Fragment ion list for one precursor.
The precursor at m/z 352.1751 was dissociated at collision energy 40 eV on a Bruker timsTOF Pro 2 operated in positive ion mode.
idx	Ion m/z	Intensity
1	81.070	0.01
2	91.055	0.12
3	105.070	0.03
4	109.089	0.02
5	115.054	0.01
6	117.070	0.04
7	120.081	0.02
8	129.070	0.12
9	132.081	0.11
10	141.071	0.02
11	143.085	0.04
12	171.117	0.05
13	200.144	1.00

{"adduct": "[M+H]+", "precursor_ion": "C17H21F3N5+", "fragments": "200.144 C14H18N+; 171.117 C13H15+; 132.081 C9H10N+; 129.070 C10H9+; 91.055 C7H7+", "formula": "C17H20F3N5", "rdbe": "9", "groups": "tertiary amine, benzene ring, pyrrolidine, trifluoromethyl", "smiles": "FC(F)(F)Cn1nnnc1CN1CC(c2ccccc2)C2CCCC21"}
